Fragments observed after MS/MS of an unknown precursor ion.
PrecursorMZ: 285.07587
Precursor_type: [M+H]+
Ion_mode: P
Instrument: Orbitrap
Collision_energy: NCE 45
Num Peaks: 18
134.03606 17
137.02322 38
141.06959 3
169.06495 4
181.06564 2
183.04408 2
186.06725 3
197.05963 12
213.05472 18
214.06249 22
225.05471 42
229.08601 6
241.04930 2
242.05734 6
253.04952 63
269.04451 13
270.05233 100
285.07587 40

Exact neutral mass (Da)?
284.0685
Formula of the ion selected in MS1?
C16H13O5+
Exercise: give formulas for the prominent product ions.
270.05233 C15H10O5+, 253.04952 C15H9O4+, 225.05471 C14H9O3+
What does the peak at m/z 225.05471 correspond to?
C14H9O3+
Neutral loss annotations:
CH3 (a methyl radical) to 270.05233; CH4O (methanol) to 253.04952
Give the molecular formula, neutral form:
C16H12O5
Q: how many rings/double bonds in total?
11
Can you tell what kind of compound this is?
Phenylpropanoids and polyketides > Isoflavonoids
NP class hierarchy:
Shikimates and Phenylpropanoids / Isoflavonoids
Notes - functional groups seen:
phenol, methoxy, benzene ring
Putative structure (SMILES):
COc1cc(-c2coc3cc(O)ccc3c2=O)ccc1O
Q: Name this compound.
3'-Methoxydaidzein
